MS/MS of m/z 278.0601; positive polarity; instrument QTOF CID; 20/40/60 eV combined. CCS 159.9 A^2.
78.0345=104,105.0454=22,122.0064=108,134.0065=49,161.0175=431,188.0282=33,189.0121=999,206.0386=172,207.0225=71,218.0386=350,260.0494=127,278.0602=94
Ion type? [M+H]+. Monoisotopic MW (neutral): 277.0521. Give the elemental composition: C12H11N3O3S. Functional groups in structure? carboxylic acid, amide, pyridine, thiazole. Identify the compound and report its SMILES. O=C(O)CCNC(=O)c1csc(-c2ccccn2)n1.
